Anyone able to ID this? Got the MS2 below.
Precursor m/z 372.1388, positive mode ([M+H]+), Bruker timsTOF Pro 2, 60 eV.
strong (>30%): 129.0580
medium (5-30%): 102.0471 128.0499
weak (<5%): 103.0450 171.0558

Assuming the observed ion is [M+H]+, M is 372.1388 - 1.0073 = 371.1315 Da.
Accurate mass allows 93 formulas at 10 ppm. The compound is C19H21N3O3S (+3.1 ppm, 11 rings plus double bonds).
Identify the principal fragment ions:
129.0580 C9H7N+, loss of C10H15N2O3S
128.0499 C9H6N+, loss of C10H16N2O3S
Structural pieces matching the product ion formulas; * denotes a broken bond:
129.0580 *c1cccc2cnccc12
128.0499 *c1cccc2cnccc12
Correct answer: Cc1c(C2CCCCC2)noc1NS(=O)(=O)c1cccc2cnccc12 with formula C19H21N3O3S
